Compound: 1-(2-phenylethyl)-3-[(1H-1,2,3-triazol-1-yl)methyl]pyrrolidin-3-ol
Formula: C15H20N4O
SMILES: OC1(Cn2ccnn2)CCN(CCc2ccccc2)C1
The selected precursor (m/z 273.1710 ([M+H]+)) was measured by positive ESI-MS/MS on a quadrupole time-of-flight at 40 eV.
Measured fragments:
+++ [over 30%]:
105.0707 [C8H9+]
++ [5 to 30%]:
77.0402 [C6H5+], 79.0555 [C6H7+], 96.0820 [C6H10N+], 103.0552 [C8H7+], 188.1445 [C13H18N+]
+ [up to 5%]:
86.0613 [C4H8NO+], 91.0553 [C7H7+], 186.1284 [C13H16N+]
Ion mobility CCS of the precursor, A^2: 160.4
